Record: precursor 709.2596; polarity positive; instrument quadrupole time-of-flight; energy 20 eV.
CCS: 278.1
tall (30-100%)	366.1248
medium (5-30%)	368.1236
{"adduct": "[2M+Na]+", "formula": "C18H21N3O2S", "fragments": "366.1248 C18H21N3NaO2S+"}
